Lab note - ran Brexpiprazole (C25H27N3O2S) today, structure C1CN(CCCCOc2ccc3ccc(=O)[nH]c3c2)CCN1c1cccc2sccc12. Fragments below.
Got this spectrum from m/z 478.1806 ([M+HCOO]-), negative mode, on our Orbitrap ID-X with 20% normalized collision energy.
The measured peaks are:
big peaks, 30-100% at m/z 432.1737 [C25H26N3O2S-].
mid-size peaks, 5-30% at m/z 44.9976.
small peaks, 0-5% at m/z 48.0207.
